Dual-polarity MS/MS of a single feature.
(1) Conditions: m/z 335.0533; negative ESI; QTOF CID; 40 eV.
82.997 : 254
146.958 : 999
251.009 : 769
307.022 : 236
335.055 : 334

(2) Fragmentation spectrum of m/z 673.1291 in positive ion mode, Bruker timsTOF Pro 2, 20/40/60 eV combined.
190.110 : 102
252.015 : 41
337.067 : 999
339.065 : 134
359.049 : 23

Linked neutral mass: 336.0606 from 335.0533 as [M-H]-, 336.0609 from 673.1291 as [2M+H]+
1. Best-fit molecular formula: C15H16N2O3S2
2. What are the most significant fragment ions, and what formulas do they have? from the [M-H]- precursor, 307.022 C13H11N2O3S2-; 251.009 C11H9NO2S2-; 146.958 C4H3O2S2-; 82.997 C4H3S-
3. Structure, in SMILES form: O=C(Cc1ccc(NS(=O)(=O)c2cccs2)cc1)N1CCC1
